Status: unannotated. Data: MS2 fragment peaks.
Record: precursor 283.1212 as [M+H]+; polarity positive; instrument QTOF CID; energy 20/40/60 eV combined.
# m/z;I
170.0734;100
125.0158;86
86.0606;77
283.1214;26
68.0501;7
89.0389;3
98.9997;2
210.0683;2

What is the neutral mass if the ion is [M+H]+? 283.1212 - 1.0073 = 282.1139 Da.
Taking C14H19ClN2O2 from the 27 candidates at 10 ppm (+1.5 ppm error, RDBE 6).
Main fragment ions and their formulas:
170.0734 C9H13ClN+, loss of C5H7NO2
125.0158 C7H6Cl+, loss of C7H14N2O2; chlorobenzyl
89.0389 C7H5+, loss of C7H15ClN2O2
86.0606 C4H8NO+, loss of C10H12ClNO
68.0501 C4H6N+, loss of C10H14ClNO2
The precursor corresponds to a C14H19ClN2O2 species with structure CCN(Cc1ccccc1Cl)C(=O)C1CC(O)CN1.
